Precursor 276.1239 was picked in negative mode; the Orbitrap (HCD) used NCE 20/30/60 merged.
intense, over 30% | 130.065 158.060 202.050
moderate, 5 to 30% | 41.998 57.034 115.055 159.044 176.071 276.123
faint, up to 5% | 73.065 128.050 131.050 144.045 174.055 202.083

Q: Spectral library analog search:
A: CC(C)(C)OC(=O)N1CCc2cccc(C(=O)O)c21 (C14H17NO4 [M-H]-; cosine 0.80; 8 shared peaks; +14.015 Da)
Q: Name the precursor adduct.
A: [M-H]-
Q: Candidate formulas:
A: C15H19NO4 (-0.8 ppm), C10H20ClN5O2 (+2.3 ppm), C8H19N7O2S (-3.3 ppm), C10H19F4NO3 (+3.9 ppm), C12H20FNO5 (-5.0 ppm); 9 CHNOPSFCl formulas within 5 ppm
Q: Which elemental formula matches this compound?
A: C15H19NO4
Q: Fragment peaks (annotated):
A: 202.050 C11H8NO3-, 176.071 C10H10NO2-, 159.044 C10H7O2-, 158.060 C10H8NO-, 130.065 C9H8N-, 115.055 C9H7-, 57.034 C3H5O-, 41.998 CNO-
Q: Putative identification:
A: Boc-D-Tic-OH
Q: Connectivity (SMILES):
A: CC(C)(C)OC(=O)N1Cc2ccccc2CC1C(=O)O
